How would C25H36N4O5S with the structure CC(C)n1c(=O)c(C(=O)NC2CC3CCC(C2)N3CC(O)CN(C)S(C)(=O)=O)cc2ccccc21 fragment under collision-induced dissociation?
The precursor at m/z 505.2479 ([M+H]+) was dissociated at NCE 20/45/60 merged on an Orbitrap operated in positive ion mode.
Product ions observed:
(275.1420 100) <C12H23N2O3S+>
(122.0268 76) <C3H8NO2S+>
(505.2478 73) <C25H37N4O5S+>
(232.0966 49)
(190.0497 46)
(214.0861 32) <C13H12NO2+>
(172.0393 27) <C10H6NO2+>
(93.0696 26) <C7H9+>
(323.1750 23)
(91.0540 15) <C7H7+>
(171.0553 15) <C10H7N2O+>
(231.1123 15)
(213.1018 13)
(183.0796 12) <C5H15N2O3S+>
(124.1118 11) <C8H14N+>
(44.0494 10) <C2H6N+>
(249.1265 10) <C10H21N2O3S+>
(189.0656 10) <C10H9N2O2+>
(166.0531 8) <C5H12NO3S+>
(174.0549 7) <C10H8NO2+>
